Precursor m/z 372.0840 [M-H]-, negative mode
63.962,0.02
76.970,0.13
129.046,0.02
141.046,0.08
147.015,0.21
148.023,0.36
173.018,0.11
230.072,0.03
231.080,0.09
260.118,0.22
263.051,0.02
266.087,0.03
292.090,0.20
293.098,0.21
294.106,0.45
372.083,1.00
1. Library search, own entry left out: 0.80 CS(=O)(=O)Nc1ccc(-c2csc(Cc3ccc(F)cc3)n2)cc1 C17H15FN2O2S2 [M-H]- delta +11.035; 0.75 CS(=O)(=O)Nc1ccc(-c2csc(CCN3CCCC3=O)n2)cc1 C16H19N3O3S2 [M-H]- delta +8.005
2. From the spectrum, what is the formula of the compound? C18H19N3O2S2
3. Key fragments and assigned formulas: 294.106 C17H16N3S-; 293.098 C17H15N3S-; 292.090 C17H14N3S-; 173.018 C9H5N2S-; 76.970 CHO2S-
4. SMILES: CCCc1cc(-c2nc(-c3ccc(NS(C)(=O)=O)cc3)cs2)ccn1
5. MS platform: Orbitrap ID-X, MSn scans merged into one pseudo-MS2
6. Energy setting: NCE 20/40/45/60 merged
